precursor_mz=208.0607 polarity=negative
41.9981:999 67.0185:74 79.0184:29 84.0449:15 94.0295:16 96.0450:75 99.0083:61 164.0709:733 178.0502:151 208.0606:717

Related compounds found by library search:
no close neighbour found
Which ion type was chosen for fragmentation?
[M-H]-
What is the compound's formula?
C10H11NO4
What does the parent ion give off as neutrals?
CH2O (formaldehyde) to 178.0502, CO2 (carbon dioxide) to 164.0709
What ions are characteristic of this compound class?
41.9981 = cyanate
What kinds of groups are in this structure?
carboxylic acid; lactam; furan
Propose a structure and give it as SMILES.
O=C(O)C1CC(=O)N(Cc2ccco2)C1
MS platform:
Orbitrap ID-X
CE:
NCE 30
